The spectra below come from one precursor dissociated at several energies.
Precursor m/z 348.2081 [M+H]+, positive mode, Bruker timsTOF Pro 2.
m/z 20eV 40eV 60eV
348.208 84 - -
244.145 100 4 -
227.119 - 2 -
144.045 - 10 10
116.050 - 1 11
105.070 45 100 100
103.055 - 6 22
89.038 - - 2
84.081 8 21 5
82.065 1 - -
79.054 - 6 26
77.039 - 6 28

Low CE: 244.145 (C14H18N3O+) most intense. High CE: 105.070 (C8H9+) most intense.
FRAGMENTS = 244.145 C14H18N3O+; 144.045 C9H6NO+; 116.050 C8H6N+; 105.070 C8H9+; 103.055 C8H7+; 84.081 C5H10N+; 79.054 C6H7+; 77.039 C6H5+
FORMULA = C22H25N3O
SMILES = N#CCc1cccc(C(=O)NC2CCN(C(C)c3ccccc3)CC2)c1
NAME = 3-(cyanomethyl)-N-[1-(1-phenylethyl)piperidin-4-yl]benzamide
